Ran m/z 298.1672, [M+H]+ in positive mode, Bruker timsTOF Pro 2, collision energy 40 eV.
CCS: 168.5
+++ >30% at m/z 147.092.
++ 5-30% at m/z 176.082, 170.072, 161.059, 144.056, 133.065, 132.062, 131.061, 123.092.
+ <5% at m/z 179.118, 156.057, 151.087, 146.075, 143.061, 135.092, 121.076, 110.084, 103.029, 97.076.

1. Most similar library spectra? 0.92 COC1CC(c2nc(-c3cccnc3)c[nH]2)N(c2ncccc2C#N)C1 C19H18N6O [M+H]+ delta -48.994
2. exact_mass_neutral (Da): 297.1590
3. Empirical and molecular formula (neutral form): C16H19N5O
4. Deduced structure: COC1CC(c2nc(C)c(C)[nH]2)N(c2ncccc2C#N)C1
5. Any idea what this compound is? 2-[(2S,4R)-2-(4,5-dimethyl-1H-imidazol-2-yl)-4-methoxypyrrolidin-1-yl]pyridine-3-carbonitrile
